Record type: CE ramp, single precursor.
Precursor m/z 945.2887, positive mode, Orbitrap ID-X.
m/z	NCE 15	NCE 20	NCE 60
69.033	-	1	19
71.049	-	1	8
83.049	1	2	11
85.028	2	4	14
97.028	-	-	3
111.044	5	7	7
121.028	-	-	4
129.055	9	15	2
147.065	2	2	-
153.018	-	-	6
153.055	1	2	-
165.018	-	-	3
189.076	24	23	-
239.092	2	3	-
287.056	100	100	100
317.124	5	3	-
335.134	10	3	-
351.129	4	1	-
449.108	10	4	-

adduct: [M+H]+
fragments: 449.108 C21H21O11+, 189.076 C8H13O5+, 129.055 C6H9O3+, 85.028 C4H5O2+, 83.049 C5H7O+, 69.033 C4H5O+
formula: C41H52O25
smiles: CC(=O)OC1C(C)OC(OC2C(Oc3c(-c4ccc(O)cc4)oc4cc(OC5OC(CO)C(O)C(O)C5O)cc(O)c4c3=O)OC(COC3OC(C)C(O)C(O)C3O)C(O)C2O)C(O)C1O
